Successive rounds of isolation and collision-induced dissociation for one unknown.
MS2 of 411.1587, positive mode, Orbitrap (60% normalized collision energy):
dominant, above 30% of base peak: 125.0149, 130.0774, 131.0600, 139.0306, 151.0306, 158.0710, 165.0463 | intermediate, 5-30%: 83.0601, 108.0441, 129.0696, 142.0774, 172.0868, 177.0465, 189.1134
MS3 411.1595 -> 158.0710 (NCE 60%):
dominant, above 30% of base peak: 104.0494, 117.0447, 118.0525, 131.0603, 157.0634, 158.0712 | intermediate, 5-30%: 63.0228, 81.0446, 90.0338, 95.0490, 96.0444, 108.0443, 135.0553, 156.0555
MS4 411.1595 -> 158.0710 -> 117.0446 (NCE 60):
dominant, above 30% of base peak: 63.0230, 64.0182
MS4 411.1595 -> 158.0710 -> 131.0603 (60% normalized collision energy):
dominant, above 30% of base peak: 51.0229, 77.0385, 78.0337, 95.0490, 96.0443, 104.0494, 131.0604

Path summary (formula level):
C22H24ClN4O2+ -(C13H16ClNO2)-> C9H8N3+ -(C2H3N)-> C7H5N2+
C22H24ClN4O2+ -(C13H16ClNO2)-> C9H8N3+ -(CHN)-> C8H7N2+
1. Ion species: [M+H]+
2. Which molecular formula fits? C22H23ClN4O2
3. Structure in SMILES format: Cc1nccn1-c1ncccc1CNC(=O)C1(c2ccccc2Cl)CCOCC1
